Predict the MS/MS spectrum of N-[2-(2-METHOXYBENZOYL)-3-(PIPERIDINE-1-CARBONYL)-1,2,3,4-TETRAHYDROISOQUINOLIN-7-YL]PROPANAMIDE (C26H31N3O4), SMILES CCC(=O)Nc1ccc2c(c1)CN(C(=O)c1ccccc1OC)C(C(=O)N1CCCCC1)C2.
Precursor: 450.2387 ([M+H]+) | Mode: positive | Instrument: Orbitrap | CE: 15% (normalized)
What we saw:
Tall	365.1490; 337.1543
Medium	135.0441
